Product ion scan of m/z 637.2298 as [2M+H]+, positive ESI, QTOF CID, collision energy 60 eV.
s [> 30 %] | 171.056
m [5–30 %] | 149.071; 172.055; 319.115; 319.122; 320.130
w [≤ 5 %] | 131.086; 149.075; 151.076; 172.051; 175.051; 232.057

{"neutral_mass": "318.1117", "formula": "C18H14N4O2", "fragments": "175.051 C9H7N2O2+, 171.056 C10H7N2O+, 149.071 C8H9N2O+", "name": "N-(3-oxo-2,3-dihydro-1H-isoindol-5-yl)-3-phenyl-1H-pyrazole-4-carboxamide", "smiles": "O=C1NCc2ccc(NC(=O)c3c[nH]nc3-c3ccccc3)cc21"}
